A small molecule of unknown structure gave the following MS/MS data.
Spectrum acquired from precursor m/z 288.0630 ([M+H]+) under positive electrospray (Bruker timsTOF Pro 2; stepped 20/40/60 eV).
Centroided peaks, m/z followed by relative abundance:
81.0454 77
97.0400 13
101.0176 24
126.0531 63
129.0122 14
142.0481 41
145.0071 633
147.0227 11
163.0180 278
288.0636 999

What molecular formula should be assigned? C8H12F3N3O3S
Structure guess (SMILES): CN(CC(O)C(F)(F)F)S(=O)(=O)c1cn(C)cn1
